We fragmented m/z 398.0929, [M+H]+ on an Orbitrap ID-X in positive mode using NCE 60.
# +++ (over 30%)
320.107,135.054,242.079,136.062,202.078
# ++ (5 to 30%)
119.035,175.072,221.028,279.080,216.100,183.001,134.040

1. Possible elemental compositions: C18H13ClFN7O (+0.5 ppm), C16H17FN3O6P (+4.3 ppm), C10H17ClF5N7S (-4.7 ppm); 91 CHNOPSFCl formulas within 5 ppm
2. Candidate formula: C18H13ClFN7O
3. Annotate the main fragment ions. 320.107 C16H11FN7+; 242.079 C10H8N7O+; 221.028 C11H7ClFN2+; 216.100 C9H10N7+; 202.078 C11H9FN3+; 183.001 C9H5ClFO+; 134.040 C8H5FN+; 119.035 C5H3N4+
4. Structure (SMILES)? Cc1nn(-c2ncnc3nc[nH]c23)c2c1C(c1ccc(F)cc1Cl)CC(=O)N2
5. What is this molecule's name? TM-N1324
